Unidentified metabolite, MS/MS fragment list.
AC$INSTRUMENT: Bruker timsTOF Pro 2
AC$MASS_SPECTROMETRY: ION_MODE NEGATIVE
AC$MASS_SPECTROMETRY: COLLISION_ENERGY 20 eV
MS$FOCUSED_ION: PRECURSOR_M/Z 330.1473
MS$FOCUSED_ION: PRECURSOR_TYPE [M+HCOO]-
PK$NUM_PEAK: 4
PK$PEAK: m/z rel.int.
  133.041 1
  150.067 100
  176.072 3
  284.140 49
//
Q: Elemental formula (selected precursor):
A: C17H20N3O4-
Q: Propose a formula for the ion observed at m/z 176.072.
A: C10H10NO2-
Q: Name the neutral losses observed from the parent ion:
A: CH2O2 (formic acid from the adduct) to 284.140
Q: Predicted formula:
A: C16H19N3O2
Q: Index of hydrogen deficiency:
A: 9
Q: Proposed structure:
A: O=C(NCc1ccncc1)NC(CO)Cc1ccccc1
